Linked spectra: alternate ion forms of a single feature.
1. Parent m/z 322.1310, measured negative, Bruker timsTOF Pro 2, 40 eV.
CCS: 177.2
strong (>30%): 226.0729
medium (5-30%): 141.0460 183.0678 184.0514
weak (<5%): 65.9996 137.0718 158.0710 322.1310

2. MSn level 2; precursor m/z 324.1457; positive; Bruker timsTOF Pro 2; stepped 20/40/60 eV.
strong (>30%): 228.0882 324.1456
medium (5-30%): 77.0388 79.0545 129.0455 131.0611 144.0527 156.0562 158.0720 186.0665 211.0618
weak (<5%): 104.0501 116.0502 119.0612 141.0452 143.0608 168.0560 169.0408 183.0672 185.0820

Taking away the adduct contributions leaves 323.1383 from 322.1310 as [M-H]-; 323.1384 from 324.1457 as [M+H]+.
What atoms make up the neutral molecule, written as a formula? C17H17N5O2
Exercise: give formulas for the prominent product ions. from the [M+H]+ precursor, 228.0882 C11H10N5O+, 211.0618 C11H7N4O+, 183.0672 C10H7N4+, 79.0545 C6H7+, 77.0388 C6H5+
Connectivity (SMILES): O=c1[nH]c(NC2C=CC(CO)C2)nc2c1cnn2-c1ccccc1
What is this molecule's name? 6-{[(1S,4R)-4-(hydroxymethyl)cyclopent-2-en-1-yl]amino}-1-phenyl-1H,4H,5H-pyrazolo[3,4-d]pyrimidin-4-one
